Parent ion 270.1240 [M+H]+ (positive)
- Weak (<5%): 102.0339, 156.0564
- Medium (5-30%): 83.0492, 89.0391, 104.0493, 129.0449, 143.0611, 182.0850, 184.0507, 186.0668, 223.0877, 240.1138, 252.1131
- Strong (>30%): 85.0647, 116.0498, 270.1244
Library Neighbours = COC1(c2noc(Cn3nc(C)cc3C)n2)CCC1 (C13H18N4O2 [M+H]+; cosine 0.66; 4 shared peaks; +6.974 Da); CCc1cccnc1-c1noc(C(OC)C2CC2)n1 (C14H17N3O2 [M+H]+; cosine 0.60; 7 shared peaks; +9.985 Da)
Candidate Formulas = C15H15N3O2 (+1.1 ppm), C12H19ClF3N (+3.4 ppm), C7H20ClN7S (-8.2 ppm), C8H20N3O5P (+9.9 ppm); 20 CHNOPSFCl formulas within 10 ppm
Formula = C15H15N3O2
Fragments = 184.0507 C10H6N3O+; 116.0498 C8H6N+; 85.0647 C5H9O+
Smiles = CC1(c2nc(-c3cccc4[nH]ccc34)no2)CCOC1
Instrument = Bruker timsTOF Pro 2
Collision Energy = 20/40/60 eV combined
Ccs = 160.3
